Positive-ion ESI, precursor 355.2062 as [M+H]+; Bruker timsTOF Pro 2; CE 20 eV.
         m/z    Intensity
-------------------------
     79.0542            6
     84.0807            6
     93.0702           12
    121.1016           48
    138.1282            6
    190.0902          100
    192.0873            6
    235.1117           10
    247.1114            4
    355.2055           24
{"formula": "C18H30N2O3S", "smiles": "CCCS(=O)(=O)N1CCCCC1C(=O)N1CC2(CCC2)C1C1CC1"}
